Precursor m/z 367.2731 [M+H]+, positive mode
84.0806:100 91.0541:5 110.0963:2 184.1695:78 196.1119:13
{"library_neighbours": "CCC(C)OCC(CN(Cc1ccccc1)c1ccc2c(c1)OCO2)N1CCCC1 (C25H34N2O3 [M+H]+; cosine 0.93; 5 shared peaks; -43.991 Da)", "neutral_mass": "366.2671", "candidate_formulas": "C19H34F4N2 (0.0 ppm), C14H32F2N8O (-2.4 ppm), C17H39N2O4P (+2.9 ppm), C24H34N2O (-3.5 ppm), C16H36ClFN6 (-4.3 ppm); 9 CHNOPSFCl formulas within 5 ppm", "formula": "C24H34N2O", "fragments": "196.1119 C14H14N+; 184.1695 C11H22NO+; 84.0806 C5H10N+", "class": "Benzene and substituted derivatives / Phenylmethylamines", "smiles": "CC(C)COCC(CN(Cc1ccccc1)c1ccccc1)N1CCCC1", "name": "bepridil", "instrument": "Orbitrap ID-X", "collision_energy": "NCE 30"}
